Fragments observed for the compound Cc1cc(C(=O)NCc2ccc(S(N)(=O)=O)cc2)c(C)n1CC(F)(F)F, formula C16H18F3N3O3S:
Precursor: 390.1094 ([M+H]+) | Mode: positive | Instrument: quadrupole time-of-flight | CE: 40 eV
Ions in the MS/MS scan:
ABUNDANT (over 30%)	178.0845; 204.0636
LESS ABUNDANT (5 to 30%)	91.0543; 106.0654
LOW ABUNDANCE (up to 5%)	95.0729; 107.0494; 163.0600; 170.0275; 177.0762; 202.0482; 309.1210
CCS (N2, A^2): 194.1
